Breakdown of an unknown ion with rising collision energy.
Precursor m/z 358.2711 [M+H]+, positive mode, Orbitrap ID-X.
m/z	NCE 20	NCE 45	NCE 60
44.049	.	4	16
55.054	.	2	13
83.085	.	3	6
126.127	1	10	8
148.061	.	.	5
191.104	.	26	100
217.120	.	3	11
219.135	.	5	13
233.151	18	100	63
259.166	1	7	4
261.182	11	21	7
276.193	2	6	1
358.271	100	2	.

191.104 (C8H11N6+) becomes the base peak at high energy, while 358.271 (C19H32N7+) holds that role at low energy.
{"fragments": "261.182 C13H21N6+, 233.151 C11H17N6+, 219.135 C10H15N6+, 217.120 C10H13N6+, 191.104 C8H11N6+, 55.054 C4H7+, 44.049 C2H6N+", "formula": "C19H31N7", "smiles": "CC(C)Nc1nc(N2CCN(C3CCCCC3)CC2)nc2c1cnn2C", "name": "6-(4-CYCLOHEXYLPIPERAZIN-1-YL)-1-METHYL-N-(PROPAN-2-YL)-1H-PYRAZOLO[3,4-D]PYRIMIDIN-4-AMINE"}
